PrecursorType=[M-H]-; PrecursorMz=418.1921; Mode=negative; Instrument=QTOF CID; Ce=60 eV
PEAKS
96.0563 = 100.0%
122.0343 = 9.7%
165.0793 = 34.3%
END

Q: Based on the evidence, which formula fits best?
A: C20H29N5O3S
Q: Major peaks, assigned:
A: 165.0793 C7H9N4O-, 122.0343 C5H4N3O-, 96.0563 C4H6N3-
Q: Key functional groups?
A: amide, sulfone, tertiary amine, aniline nitrogen, benzene ring, pyrazole
Q: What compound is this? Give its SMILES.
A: Cc1cc(NC(=O)CN(C)Cc2ccccc2N(C)C)n(C2CCS(=O)(=O)C2)n1
